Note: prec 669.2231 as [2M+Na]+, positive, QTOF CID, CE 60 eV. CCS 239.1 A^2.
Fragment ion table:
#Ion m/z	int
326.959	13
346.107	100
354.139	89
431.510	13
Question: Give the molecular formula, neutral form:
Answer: C19H17NO4
